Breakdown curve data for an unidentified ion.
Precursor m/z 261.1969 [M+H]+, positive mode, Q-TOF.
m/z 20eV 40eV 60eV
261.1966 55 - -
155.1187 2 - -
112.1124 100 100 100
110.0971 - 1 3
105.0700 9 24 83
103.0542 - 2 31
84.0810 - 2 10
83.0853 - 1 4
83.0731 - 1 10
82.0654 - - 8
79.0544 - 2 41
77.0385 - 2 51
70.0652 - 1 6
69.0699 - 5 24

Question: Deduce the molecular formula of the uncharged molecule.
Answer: C16H24N2O
Question: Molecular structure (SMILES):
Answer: Cc1ccc(CNC(=O)CN2CCCC(C)C2)cc1
